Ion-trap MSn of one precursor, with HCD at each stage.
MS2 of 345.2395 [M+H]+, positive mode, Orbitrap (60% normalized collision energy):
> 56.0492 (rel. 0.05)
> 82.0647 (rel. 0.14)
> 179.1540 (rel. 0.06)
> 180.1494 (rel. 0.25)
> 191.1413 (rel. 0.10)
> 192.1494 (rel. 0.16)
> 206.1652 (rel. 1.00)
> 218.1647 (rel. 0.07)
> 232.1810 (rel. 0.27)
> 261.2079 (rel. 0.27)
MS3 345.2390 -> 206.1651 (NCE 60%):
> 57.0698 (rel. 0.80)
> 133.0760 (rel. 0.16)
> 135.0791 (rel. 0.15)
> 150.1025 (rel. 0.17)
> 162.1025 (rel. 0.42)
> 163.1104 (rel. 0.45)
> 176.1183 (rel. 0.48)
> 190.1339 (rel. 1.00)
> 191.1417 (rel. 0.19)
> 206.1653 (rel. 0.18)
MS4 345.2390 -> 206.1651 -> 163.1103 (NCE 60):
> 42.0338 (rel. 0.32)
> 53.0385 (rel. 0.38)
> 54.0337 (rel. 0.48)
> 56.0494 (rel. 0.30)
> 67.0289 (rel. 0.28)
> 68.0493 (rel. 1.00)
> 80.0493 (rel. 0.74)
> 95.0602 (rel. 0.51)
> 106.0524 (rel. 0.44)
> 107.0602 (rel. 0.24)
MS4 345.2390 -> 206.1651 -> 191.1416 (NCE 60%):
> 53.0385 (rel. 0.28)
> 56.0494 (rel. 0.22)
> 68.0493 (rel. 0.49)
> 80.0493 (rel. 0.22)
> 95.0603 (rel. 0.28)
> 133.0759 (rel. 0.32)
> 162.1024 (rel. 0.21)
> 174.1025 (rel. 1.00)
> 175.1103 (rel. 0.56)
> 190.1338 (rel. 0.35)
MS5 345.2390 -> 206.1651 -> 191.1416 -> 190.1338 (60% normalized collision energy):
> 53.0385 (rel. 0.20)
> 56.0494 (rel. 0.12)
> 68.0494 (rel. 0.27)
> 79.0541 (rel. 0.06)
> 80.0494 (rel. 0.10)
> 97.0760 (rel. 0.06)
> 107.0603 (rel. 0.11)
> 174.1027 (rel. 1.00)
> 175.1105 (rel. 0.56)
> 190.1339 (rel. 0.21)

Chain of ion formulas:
C18H29N6O+ -(C6H9N3O)-> C12H20N3+ -(C3H7)-> C9H13N3+
C18H29N6O+ -(C6H9N3O)-> C12H20N3+ -(CH3)-> C11H17N3+ -(H)-> C11H16N3+
Q: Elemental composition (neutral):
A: C18H28N6O
Q: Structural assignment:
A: CCc1cc(N2CCN(Cc3nnc(C)o3)CC2)nc(C(C)(C)C)n1
